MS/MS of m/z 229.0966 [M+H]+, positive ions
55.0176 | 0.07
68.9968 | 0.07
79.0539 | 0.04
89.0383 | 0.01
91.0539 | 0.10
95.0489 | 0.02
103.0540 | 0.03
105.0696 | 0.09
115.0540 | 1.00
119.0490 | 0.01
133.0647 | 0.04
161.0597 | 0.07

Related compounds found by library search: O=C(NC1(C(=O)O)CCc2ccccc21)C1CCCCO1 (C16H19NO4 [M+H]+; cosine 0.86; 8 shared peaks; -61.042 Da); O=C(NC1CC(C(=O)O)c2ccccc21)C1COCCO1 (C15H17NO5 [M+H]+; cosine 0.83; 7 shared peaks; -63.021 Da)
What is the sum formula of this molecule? C13H12N2O2
Main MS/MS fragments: 115.0540 C9H7+, 105.0696 C8H9+, 91.0539 C7H7+
Instrument: Orbitrap ID-X
Collision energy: NCE 60
